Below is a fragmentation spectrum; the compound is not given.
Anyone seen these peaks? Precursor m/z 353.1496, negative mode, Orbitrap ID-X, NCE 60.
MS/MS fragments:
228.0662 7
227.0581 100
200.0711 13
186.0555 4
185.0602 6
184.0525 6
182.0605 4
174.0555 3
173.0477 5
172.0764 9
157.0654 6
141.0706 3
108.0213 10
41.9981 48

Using [M-H]-, the arithmetic 353.1496 + 1.0073 gives 354.1569 Da for M.
Exam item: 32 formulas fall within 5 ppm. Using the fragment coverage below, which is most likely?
C14H23N6O3P -0.1 ppm, 100%
C15H23ClN6O2 -0.6 ppm, 98%
C13H19FN8O3 +1.3 ppm, 100%
C20H22N2O4 -3.1 ppm, 100%
Fragment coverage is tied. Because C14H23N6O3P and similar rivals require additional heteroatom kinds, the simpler C20H22N2O4 is chosen (-3.1 ppm; RDBE 11).
Main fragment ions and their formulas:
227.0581 C13H9NO3-, loss of C7H12NO
200.0711 C12H10NO2-, loss of C8H11NO2
172.0764 C11H10NO-, loss of C9H11NO3
108.0213 C6H4O2-, loss of C14H17N2O2
41.9981 CNO-, loss of C19H21NO3; cyanate
Substructures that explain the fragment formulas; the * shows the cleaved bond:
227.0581 *Oc1ccc(O)c(-c2cccc(C(N)=O)c2)c1
108.0213 *Oc1ccc(O)c(*)c1
Structure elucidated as NC(=O)c1cccc(-c2cc(OC(=O)NC3CCCCC3)ccc2O)c1; its formula is C20H22N2O4.
